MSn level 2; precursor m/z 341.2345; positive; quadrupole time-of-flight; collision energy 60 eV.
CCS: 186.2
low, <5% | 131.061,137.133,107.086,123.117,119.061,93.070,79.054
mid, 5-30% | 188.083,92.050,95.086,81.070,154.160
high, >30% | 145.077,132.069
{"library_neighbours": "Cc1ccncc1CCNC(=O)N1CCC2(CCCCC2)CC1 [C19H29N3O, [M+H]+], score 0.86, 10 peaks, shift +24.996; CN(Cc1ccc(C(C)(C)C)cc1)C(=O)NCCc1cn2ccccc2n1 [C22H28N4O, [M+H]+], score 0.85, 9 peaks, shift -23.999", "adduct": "[M+H]+", "candidate_formulas": "C20H28N4O (+2.7 ppm), C14H30F2N4O3 (-4.0 ppm), C20H36S2 (+4.1 ppm); 20 CHNOPSFCl formulas within 10 ppm", "formula": "C20H28N4O", "fragments": "188.083 C10H10N3O+; 154.160 C10H20N+; 145.077 C9H9N2+; 132.069 C8H8N2+; 131.061 C8H7N2+; 95.086 C7H11+; 92.050 C6H6N+; 81.070 C6H9+", "smiles": "CC1(C)CC2CC(C)(CN2C(=O)NCCc2nc3ccccc3[nH]2)C1", "name": "N-[2-(1H-1,3-benzodiazol-2-yl)ethyl]-1,3,3-trimethyl-6-azabicyclo[3.2.1]octane-6-carboxamide"}
